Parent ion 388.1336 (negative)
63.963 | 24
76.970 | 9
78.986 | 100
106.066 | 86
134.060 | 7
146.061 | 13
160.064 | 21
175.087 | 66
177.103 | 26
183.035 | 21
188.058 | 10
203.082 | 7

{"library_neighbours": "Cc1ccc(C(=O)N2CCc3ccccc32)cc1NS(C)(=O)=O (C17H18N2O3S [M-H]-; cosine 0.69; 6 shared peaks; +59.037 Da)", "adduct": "[M-H]-", "candidate_formulas": "C19H23N3O4S (-0.1 ppm), C16H27ClF3NO2S (+1.4 ppm), C10H24ClN7O7 (-4.4 ppm), C24H20FNO3 (-4.7 ppm), C16H27N3O4S2 (-8.8 ppm); 110 CHNOPSFCl formulas within 10 ppm", "formula": "C19H23N3O4S", "smiles": "CN(CC(=O)Nc1ccc(C)cc1)C(=O)c1ccc(C)c(NS(C)(=O)=O)c1", "instrument": "Bruker timsTOF Pro 2", "collision_energy": "60 eV", "ccs": "191.0"}
